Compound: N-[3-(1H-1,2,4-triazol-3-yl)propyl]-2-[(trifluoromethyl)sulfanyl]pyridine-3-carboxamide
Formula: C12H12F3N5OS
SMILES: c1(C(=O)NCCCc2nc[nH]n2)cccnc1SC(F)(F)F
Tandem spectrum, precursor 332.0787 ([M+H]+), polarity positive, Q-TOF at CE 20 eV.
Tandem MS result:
110.0719[100.0]
205.9887[12.3] <C7H3F3NOS+>
246.0809[4.2] <C11H12N5S+>
332.0793[57.0] <C12H13F3N5OS+>
Collision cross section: 169.7
